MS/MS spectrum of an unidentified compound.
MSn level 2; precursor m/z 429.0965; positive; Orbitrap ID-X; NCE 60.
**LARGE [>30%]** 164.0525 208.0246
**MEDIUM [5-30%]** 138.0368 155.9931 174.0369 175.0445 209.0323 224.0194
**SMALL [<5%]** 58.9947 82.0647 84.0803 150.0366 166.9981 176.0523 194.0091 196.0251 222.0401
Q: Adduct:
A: [M+H]+
Q: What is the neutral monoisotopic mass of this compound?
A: 428.0898
Q: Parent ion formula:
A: C18H25N2O4S3+
Q: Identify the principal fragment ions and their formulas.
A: 224.0194 C10H10NOS2+, 209.0323 C10H11NS2+, 208.0246 C10H10NS2+
Q: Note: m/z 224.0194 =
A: C10H10NOS2+
Q: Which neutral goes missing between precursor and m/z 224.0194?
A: C8H15NO3S
Q: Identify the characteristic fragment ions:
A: 84.0803 = tetrahydropyridinium (piperidine type)
Q: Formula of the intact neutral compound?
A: C18H24N2O4S3
Q: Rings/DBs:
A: 8
Q: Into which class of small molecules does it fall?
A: Piperidines / Piperidinecarboxylic acids and derivatives
Q: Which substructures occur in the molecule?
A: ester; sulfonamide; piperidine; thiophene; thiazole
Q: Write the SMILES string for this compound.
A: CCOC(=O)C1CCCN(S(=O)(=O)c2cc(-c3nc(C)c(C)s3)sc2C)C1
Q: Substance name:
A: ETHYL 1-{[5-(4,5-DIMETHYL-1,3-THIAZOL-2-YL)-2-METHYLTHIOPHEN-3-YL]SULFONYL}PIPERIDINE-3-CARBOXYLATE
